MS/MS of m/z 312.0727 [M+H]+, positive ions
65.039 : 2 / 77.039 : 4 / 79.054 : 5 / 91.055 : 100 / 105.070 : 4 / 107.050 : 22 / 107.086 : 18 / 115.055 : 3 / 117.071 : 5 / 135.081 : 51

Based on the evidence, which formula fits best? C14H17NO3S2
Peak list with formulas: 135.081 C9H11O+; 107.050 C7H7O+; 91.055 C7H7+
Assign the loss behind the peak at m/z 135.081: C5H7NO2S2
Do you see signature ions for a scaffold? 91.055 = benzyl/tropylium, 77.039 = phenyl
Structural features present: sulfone, benzene ring, thiazole
What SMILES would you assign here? C(c1ccccc1OCC)S(=O)(=O)Cc1csc(C)n1
Instrument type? Bruker timsTOF Pro 2
Collision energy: 40 eV
CCS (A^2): 165.2
